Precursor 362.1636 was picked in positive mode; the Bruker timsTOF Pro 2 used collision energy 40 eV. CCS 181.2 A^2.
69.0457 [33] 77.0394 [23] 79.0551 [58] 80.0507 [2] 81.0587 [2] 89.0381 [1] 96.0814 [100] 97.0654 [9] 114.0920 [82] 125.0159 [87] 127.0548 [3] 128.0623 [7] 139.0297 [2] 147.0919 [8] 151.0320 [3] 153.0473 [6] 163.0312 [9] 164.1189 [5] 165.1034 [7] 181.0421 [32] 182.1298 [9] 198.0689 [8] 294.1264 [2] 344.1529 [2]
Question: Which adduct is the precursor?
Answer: [M+H]+
Question: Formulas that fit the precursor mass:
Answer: C19H24ClN3O2 (+1.7 ppm), C16H24FNO7 (+7.3 ppm), C16H25ClF5N (-9.0 ppm); 67 CHNOPSFCl formulas within 10 ppm
Question: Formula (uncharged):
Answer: C19H24ClN3O2
Question: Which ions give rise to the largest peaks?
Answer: 125.0159 C7H6Cl+; 114.0920 C6H12NO+; 96.0814 C6H10N+
Question: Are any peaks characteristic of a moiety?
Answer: 125.0159 = chlorobenzyl, 77.0394 = phenyl
Question: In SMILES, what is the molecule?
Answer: Clc1ccccc1CCCC(=O)NC1CC(Cn2cccn2)CC1O
